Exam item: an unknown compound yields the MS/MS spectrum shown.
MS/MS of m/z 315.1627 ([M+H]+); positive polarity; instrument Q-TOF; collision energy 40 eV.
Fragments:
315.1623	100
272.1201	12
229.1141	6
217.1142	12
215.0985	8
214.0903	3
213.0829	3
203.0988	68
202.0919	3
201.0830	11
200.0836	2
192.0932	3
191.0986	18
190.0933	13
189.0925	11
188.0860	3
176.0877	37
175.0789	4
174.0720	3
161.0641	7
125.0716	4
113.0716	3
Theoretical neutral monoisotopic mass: 314.1543
Mass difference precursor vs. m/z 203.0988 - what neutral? C5H8N2O
Candidate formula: C17H19FN4O
Propose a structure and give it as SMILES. Cc1nc2ccc(F)cc2c(N2CCN3C(=O)NCC3C2)c1C
